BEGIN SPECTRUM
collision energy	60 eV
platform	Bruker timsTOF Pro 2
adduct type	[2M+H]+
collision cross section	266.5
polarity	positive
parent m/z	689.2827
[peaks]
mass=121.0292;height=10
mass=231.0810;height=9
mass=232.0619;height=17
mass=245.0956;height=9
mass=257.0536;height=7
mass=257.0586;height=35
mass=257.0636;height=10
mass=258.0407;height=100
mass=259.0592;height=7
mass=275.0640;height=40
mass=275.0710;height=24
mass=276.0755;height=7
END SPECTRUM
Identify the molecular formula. C18H20N2O5. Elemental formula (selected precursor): C36H41N4O10+. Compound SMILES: CCC(C)(C)NC(=O)c1ccc(NC(=O)c2ccc(C(=O)O)o2)cc1.
